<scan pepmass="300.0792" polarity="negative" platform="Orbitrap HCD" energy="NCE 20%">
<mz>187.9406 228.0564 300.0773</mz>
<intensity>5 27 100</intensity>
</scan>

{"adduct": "[M-H]-", "formula": "C15H12FN3O3", "rdbe": "11", "smiles": "O=c1[nH]c(-c2ccc(F)cc2)cn2cc(C(=O)OCC)nc12"}
